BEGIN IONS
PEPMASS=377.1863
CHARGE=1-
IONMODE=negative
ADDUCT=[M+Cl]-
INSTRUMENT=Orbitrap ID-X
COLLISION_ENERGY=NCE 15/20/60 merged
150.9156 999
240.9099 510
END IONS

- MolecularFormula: C18H26N6O
